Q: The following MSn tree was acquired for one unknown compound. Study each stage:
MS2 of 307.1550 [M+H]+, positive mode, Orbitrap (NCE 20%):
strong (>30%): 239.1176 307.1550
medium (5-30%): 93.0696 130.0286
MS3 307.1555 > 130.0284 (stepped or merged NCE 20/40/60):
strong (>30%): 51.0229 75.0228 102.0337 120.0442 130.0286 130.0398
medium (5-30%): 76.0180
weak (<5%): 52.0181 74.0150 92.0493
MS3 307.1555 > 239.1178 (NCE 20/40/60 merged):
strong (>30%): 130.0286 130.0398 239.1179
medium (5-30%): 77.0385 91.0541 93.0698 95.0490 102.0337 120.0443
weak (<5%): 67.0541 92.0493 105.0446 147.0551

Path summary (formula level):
C18H19N4O+ -(C10H15N3)-> C8H4NO+
C18H19N4O+ -(C3H4N2)-> C15H15N2O+
1. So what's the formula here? C18H18N4O
2. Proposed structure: N#Cc1cccc(C(=O)N2C3CCC2CC(n2cccn2)C3)c1
